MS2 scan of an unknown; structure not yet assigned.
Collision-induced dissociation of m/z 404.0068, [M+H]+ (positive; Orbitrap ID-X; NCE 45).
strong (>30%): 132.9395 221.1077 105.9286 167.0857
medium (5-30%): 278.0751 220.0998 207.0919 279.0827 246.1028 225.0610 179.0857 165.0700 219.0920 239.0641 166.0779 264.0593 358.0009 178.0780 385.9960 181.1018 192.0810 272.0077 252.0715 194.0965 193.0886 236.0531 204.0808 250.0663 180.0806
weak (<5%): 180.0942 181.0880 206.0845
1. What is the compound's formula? C17H14BrN3O2S
2. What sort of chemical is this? Triazoles
3. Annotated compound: Lesinurad
4. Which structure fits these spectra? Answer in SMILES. c1cc(C2CC2)c2ccccc2c1-n1c(Br)nnc1SCC(=O)O
